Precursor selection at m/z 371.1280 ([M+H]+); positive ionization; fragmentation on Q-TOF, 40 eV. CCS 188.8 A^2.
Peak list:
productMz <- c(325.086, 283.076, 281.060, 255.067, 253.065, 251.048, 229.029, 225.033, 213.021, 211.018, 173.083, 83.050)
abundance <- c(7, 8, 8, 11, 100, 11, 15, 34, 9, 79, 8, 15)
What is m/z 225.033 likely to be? C9H9N2O3S+
Identify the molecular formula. C16H22N2O6S
double_bond_equivalents: 7
Which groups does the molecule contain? carboxylic acid, aniline nitrogen, sulfonamide, benzene ring, morpholine
2D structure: C1(CC)CN(c2ccc(S(N)(=O)=O)cc2C(=O)O)CC2(CCOC2)O1
